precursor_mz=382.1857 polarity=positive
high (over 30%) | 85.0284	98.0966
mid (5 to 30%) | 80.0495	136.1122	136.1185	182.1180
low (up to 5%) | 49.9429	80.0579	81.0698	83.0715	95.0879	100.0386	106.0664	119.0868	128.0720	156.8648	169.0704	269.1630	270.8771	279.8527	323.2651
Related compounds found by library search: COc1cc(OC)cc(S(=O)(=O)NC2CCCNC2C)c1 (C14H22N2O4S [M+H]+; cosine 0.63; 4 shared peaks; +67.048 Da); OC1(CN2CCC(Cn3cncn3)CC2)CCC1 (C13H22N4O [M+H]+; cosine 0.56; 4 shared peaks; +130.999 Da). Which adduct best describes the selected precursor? [M+Na]+. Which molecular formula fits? C18H25N5O3. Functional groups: amide, pyrazole. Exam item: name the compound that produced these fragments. 1-(2-ethoxycyclopropanecarbonyl)-2-[5-(1-methyl-1H-pyrazol-4-yl)-1,2,4-oxadiazol-3-yl]azepane. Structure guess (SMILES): CCOC1CC1C(=O)N1CCCCCC1c1noc(-c2cnn(C)c2)n1. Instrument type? Bruker timsTOF Pro 2. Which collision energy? 60 eV. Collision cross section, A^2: 203.9.
